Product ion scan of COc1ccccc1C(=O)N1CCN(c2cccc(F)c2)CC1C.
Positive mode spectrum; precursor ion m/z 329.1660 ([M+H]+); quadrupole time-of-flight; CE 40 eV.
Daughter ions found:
large (>30%) at m/z 135.045.
medium (5-30%) at m/z 77.040.
small (<5%) at m/z 92.027.
CCS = 178.7
